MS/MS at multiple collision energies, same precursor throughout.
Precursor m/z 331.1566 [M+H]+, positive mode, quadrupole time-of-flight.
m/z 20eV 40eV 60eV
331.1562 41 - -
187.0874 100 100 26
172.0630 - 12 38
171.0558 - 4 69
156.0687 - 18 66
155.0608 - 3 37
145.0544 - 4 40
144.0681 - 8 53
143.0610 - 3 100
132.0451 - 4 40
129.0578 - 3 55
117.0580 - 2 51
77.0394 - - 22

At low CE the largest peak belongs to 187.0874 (C11H11N2O+); by high CE, 143.0610 (C9H7N2+) is largest.
Fragments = 187.0874 C11H11N2O+; 172.0630 C10H8N2O+; 171.0558 C10H7N2O+; 156.0687 C10H8N2+; 155.0608 C10H7N2+; 144.0681 C9H8N2+; 143.0610 C9H7N2+; 129.0578 C9H7N+
Formula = C20H18N4O
Smiles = COc1ccc(-n2ccc(CNc3ccc4ccccc4n3)n2)cc1
Name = N-{[1-(4-methoxyphenyl)-1H-pyrazol-3-yl]methyl}quinolin-2-amine
